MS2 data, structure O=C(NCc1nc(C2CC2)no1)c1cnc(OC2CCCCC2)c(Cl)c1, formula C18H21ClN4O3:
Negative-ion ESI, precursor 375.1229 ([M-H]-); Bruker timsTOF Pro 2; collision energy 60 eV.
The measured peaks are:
- 30-100%: 180.9818 [C7H2ClN2O2-]
- 5-30%: 118.0174, 126.9827, 127.9913 [C5H3ClNO-], 147.0201 [C7H3N2O2-], 152.9866 [C6H2ClN2O-], 154.9783
- 0-5%: 97.0046
Ion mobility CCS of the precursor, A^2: 204.7
